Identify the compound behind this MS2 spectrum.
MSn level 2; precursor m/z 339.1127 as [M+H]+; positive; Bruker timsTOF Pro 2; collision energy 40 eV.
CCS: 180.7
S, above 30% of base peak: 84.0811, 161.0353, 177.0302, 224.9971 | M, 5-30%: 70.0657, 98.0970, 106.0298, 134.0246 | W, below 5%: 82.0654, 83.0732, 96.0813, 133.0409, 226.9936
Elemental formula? C14H18N4O4S. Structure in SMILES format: c12cc(S(=O)(=O)N3CCCC3CNC)ccc1[nH]c(=O)[nH]c2=O.
